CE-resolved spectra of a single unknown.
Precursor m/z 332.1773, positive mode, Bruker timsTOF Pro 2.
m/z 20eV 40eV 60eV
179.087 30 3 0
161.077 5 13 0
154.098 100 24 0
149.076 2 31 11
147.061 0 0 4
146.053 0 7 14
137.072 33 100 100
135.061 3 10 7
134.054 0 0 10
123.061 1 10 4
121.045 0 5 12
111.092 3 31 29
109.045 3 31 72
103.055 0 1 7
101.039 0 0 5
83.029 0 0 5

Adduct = [M+H]+
Formula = C18H22FN3O2
Smiles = Cc1nn(C)c(C)c1C(=O)NC1(c2cccc(F)c2)CCOCC1
Name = N-[4-(3-fluorophenyl)oxan-4-yl]-1,3,5-trimethyl-1H-pyrazole-4-carboxamide
